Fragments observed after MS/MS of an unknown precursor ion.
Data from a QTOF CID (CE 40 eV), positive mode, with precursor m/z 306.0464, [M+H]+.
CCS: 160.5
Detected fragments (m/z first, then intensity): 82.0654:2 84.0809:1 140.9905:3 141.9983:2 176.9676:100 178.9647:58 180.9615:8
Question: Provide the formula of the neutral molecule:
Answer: C13H14Cl2FNO2
Question: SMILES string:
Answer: O=C(O)C1CCCCN1Cc1ccc(F)c(Cl)c1Cl
Question: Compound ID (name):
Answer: 1-[(2,3-dichloro-4-fluorophenyl)methyl]piperidine-2-carboxylic acid
